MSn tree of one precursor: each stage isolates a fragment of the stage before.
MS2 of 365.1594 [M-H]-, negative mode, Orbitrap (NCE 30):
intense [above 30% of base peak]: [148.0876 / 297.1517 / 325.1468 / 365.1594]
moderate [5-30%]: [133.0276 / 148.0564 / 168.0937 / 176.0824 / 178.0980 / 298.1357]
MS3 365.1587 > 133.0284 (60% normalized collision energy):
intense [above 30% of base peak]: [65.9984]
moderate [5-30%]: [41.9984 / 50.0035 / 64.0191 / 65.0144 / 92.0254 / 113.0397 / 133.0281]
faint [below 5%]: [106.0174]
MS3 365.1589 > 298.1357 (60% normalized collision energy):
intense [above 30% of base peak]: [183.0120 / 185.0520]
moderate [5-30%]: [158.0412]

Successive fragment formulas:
C18H20F3N4O- -(CH3F2N)-> C17H17FN3O-
Assigned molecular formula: C18H21F3N4O. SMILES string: CC(C)Cn1ncc(NC(=O)N2CCc3cc(F)ccc3C2)c1C(F)F.
